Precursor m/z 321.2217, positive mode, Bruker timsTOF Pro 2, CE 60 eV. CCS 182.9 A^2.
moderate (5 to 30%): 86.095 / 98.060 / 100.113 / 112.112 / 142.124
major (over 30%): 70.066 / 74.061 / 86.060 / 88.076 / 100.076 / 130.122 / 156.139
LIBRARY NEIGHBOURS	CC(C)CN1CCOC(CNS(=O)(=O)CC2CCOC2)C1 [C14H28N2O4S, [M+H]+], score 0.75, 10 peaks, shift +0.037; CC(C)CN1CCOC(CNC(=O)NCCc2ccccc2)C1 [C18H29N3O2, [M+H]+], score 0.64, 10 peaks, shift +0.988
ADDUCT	[M+H]+
FORMULA	C15H32N2O3S
DIAGNOSTIC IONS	100.076 = methylene-morpholinium
SMILES	CCCC(CC)S(=O)(=O)NCC1CN(CC(C)C)CCO1
